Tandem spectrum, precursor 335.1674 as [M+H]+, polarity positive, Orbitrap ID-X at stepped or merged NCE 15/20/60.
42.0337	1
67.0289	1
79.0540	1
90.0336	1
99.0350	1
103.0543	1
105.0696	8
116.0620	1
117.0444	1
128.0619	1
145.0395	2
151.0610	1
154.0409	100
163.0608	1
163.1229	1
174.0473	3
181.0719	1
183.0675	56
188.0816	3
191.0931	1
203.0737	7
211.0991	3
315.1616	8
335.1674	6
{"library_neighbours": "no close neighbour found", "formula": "C17H20F2N4O", "smiles": "Cn1ncc(NC(=O)N2CC(C)(C)C2c2ccccc2)c1C(F)F"}
